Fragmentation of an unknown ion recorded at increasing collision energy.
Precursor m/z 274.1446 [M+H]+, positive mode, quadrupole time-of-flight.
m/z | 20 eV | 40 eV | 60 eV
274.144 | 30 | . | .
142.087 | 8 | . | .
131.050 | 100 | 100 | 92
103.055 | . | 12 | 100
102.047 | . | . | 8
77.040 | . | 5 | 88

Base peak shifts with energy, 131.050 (C9H7O+) first, then 103.055 (C8H7+) at the top of the ramp.
Elemental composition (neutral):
C16H19NO3
Give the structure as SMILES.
CC1CN(Cc2coc3ccccc23)CC1(C)C(=O)O
